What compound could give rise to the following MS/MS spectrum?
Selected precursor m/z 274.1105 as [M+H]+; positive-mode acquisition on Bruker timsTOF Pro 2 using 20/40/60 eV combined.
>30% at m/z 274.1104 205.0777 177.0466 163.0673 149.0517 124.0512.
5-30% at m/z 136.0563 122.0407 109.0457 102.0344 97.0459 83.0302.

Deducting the [M+H]+ adduct from the precursor gives 274.1105 - 1.0073 = 273.1032 Da.
Entry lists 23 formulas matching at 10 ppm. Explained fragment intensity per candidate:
C12H19NO4S -0.9 ppm, 76%
C10H13F2N5O2 -1.9 ppm, 72%
C13H12FN5O +2.3 ppm, 94%
C9H20FNO5S -5.1 ppm, 74%
m/z 109.0457 unexplained by C12H19NO4S; explained by C13H12FN5O as C7H6F+.
In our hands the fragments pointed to C13H12FN5O: +2.3 ppm, RDBE 10.
Peak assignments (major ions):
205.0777 C11H10FN2O+, loss of C2H3N3
177.0466 C9H6FN2O+, loss of C4H7N3
163.0673 C9H8FN2+, loss of C4H5N3O
149.0517 C8H6FN2+, loss of C5H7N3O
109.0457 C7H6F+, loss of C6H7N5O; fluorobenzyl
97.0459 C6H6F+, loss of C7H7N5O
Which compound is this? 3-(2-fluoro-4-methylphenyl)-5-[2-(1H-1,2,4-triazol-1-yl)ethyl]-1,2,4-oxadiazole, C13H12FN5O, SMILES Cc1ccc(-c2noc(CCn3cncn3)n2)c(F)c1.
